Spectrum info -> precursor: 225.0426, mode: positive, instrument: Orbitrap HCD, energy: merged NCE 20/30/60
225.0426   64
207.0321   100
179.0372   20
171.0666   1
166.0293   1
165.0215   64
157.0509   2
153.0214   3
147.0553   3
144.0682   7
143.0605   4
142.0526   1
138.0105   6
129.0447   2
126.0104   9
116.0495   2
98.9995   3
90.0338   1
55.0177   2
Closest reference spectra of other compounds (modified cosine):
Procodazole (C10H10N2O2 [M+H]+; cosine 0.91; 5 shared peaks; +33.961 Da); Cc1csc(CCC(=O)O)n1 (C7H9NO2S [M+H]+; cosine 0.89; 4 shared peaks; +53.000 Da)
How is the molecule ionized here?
[M+H]+
Possible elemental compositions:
C10H9ClN2O2 (+0.3 ppm), C9H9N2O3P (+1.1 ppm), C5H6F2N4O4 (-1.7 ppm); 9 CHNOPSFCl formulas within 5 ppm
Formula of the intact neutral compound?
C10H9ClN2O2
How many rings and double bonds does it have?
7
Resolved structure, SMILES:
O=C(O)CCc1nc2c(Cl)cccc2[nH]1
